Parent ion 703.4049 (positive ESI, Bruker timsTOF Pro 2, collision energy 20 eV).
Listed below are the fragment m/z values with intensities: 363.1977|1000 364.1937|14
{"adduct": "[2M+Na]+", "formula": "C17H26F2N4O"}
